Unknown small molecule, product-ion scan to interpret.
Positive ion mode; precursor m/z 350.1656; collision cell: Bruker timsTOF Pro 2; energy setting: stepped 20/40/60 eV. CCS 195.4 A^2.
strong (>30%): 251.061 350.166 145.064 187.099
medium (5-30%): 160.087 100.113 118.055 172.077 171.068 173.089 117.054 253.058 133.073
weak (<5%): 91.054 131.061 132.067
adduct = [M+H]+
diagnostic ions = 91.054 = benzyl/tropylium
formula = C16H23N5O2S
smiles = C1CCCN(S(=O)(=O)NC(C)c2ccc(-n3cncn3)cc2)CC1
